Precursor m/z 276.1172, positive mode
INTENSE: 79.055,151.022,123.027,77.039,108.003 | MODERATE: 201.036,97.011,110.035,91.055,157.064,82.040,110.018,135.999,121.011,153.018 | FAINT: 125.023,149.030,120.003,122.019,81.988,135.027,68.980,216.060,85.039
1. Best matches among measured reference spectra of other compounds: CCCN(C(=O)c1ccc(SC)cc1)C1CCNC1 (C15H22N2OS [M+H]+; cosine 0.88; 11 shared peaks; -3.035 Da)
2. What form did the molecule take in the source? [M+H]+
3. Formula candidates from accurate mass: C9H20F2NO4P (+0.4 ppm), C14H17N3OS (+2.5 ppm), C9H17F4N3S (+7.2 ppm), C7H14FN9S (+8.1 ppm), C16H15F2NO (-8.2 ppm); 26 CHNOPSFCl formulas within 10 ppm
4. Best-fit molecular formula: C14H17N3OS
5. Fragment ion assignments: 151.022 C8H7OS+, 123.027 C7H7S+, 110.035 C4H4N3O+, 110.018 C6H6S+, 108.003 C6H4S+, 82.040 C3H4N3+, 79.055 C6H7+, 77.039 C6H5+
6. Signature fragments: 77.039 = phenyl
7. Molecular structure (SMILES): CSc1ccc(C(=O)Nc2ccnn2C(C)C)cc1
8. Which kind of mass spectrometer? Bruker timsTOF Pro 2
9. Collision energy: 60 eV
10. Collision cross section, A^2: 169.1
